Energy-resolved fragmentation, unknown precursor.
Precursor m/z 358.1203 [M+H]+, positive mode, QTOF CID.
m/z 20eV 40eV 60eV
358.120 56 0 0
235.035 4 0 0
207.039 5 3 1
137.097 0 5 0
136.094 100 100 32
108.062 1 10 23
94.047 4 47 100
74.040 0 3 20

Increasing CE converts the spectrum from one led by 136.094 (C6H12F2N+) to one led by 94.047 (C3H6F2N+).
Q: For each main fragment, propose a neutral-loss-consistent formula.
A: 136.094 C6H12F2N+, 108.062 C4H8F2N+, 94.047 C3H6F2N+, 74.040 C3H5FN+
Q: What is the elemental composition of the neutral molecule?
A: C16H18F3N3OS
Q: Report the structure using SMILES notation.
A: CCCN(CC(=O)Nc1nc(-c2ccc(F)cc2)cs1)CC(F)F
